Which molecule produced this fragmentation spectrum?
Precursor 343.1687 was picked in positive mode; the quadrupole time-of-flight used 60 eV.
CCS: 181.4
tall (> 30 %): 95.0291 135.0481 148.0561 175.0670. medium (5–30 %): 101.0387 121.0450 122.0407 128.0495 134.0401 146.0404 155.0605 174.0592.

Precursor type [M+H]+; M(neutral) = 343.1687 - 1.0073 = 342.1614 Da.
formula_candidates=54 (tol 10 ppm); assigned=C17H19FN6O; error=+2.9 ppm; rdbe=11
Product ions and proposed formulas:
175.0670 C10H8FN2+, loss of C7H12N4O
174.0592 C10H7FN2+, loss of C7H13N4O
146.0404 C9H5FN+, loss of C8H15N5O
128.0495 C9H6N+, loss of C8H14FN5O
95.0291 C6H4F+, loss of C11H16N6O
Cleavage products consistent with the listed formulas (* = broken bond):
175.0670 *Cc1ccn(-c2ccc(F)cc2)n1
174.0592 *Cc1ccn(-c2ccc(F)cc2)n1
95.0291 *c1ccc(F)cc1
The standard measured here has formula C17H19FN6O and structure COC1CC(c2ncn[nH]2)N(Cc2ccn(-c3ccc(F)cc3)n2)C1.
